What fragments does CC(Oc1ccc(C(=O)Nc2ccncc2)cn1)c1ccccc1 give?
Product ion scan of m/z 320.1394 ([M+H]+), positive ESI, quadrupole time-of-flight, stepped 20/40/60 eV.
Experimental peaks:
78.0343 | 3
94.0291 | 11
95.0608 | 100
96.0448 | 19
105.0702 | 4
122.0240 | 46
216.0774 | 69
320.1398 | 25
